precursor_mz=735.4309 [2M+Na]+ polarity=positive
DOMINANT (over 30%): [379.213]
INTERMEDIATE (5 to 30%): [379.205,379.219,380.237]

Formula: C20H28N4O2
Rdbe: 9
Instrument: Bruker timsTOF Pro 2
Collision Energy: 20 eV
Ccs: 266.4
